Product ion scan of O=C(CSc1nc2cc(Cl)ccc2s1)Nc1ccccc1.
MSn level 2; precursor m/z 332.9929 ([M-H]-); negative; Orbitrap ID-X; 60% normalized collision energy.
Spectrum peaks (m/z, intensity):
167.967(50) [C7H3ClNS-]
199.939(100) [C7H3ClNS2-]
223.033(9)
259.009(47)
